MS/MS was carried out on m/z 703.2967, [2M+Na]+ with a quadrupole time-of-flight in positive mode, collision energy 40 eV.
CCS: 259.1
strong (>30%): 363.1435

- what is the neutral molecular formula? C18H20N4O3
- Peak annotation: 363.1435 C18H20N4NaO3+
- How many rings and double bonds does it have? 11
